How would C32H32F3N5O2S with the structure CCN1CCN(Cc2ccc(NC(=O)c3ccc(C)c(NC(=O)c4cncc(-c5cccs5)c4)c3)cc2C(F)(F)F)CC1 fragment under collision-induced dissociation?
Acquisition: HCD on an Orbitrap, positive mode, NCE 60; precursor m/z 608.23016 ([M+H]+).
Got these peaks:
MZ = [72.08086, 79.05433, 113.10753, 115.12316, 135.04433, 178.03264, 188.01688, 237.06639, 259.08725, 266.06396, 275.06467, 277.04398, 278.05948, 291.05954, 293.07532, 321.06986]
rel_int = [112, 55, 74, 550, 50, 82, 799, 53, 75, 47, 49, 102, 78, 124, 380, 1000]
ion = ["C4H10N+", "C6H7+", "C6H13N2+", "C6H15N2+", "", "", "C10H6NOS+", "", "", "", "", "", "", "", "", ""]
